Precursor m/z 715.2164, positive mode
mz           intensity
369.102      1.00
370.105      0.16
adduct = [2M+Na]+
formula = C18H16F2N2O3
instrument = Bruker timsTOF Pro 2
collision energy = 20 eV
ccs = 262.8
